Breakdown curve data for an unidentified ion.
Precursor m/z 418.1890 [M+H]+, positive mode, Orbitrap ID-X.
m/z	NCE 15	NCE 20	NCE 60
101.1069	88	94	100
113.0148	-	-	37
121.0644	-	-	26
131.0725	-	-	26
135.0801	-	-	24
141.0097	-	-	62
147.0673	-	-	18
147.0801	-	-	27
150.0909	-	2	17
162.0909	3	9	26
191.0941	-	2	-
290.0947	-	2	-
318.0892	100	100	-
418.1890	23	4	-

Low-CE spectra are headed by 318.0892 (C17H17ClNO3+); high-CE spectra are headed by 101.1069 (C5H13N2+).
Q: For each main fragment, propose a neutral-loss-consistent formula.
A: 318.0892 C17H17ClNO3+, 162.0909 C10H12NO+, 150.0909 C9H12NO+, 147.0801 C10H11O+, 141.0097 C7H6ClO+, 135.0801 C9H11O+, 131.0725 C9H9N+, 121.0644 C8H9O+
Q: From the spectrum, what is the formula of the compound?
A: C22H28ClN3O3
Q: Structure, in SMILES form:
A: COc1ccc(C(CNC(=O)COc2ccc(Cl)cc2)N2CCN(C)CC2)cc1
